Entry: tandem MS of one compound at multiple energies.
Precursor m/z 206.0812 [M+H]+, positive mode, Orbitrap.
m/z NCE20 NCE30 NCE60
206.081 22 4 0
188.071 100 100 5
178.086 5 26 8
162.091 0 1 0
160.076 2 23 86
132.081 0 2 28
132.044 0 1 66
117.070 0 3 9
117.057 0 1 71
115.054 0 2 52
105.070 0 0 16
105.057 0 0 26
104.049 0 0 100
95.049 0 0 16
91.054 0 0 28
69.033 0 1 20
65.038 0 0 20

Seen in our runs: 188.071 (C11H10NO2+) tops the low-energy scan, 104.049 (C7H6N+) tops the high-energy scan.
Question: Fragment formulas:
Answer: 188.071 C11H10NO2+; 178.086 C10H12NO2+; 160.076 C10H10NO+; 132.081 C9H10N+; 132.044 C8H6NO+; 117.057 C8H7N+; 115.054 C9H7+; 105.057 C7H7N+
Question: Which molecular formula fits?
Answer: C11H11NO3
Question: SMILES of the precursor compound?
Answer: O=C(O)c1cccc(N2CCCC2=O)c1
Question: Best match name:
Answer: 3-(2-oxopyrrolidin-1-yl)benzoic acid
